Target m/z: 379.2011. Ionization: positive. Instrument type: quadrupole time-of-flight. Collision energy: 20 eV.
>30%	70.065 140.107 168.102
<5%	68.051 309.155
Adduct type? [M+H]+. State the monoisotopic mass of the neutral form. 378.1943. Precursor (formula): C23H27N2O3+. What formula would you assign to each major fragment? 168.102 C9H14NO2+, 140.107 C8H14NO+, 70.065 C4H8N+. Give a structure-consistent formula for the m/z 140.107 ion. C8H14NO+. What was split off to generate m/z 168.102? C14H13NO. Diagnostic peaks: 70.065 = pyrrolinium (proline/pyrrolidine immonium). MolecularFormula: C23H26N2O3. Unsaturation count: 12. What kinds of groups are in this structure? amide, benzene ring, pyrrolidine. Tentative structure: CCCC(=O)N1CCCC1C(=O)Nc1cccc(-c2ccc3c(c2)CCO3)c1. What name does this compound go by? 1-butanoyl-N-[3-(2,3-dihydro-1-benzofuran-5-yl)phenyl]pyrrolidine-2-carboxamide.
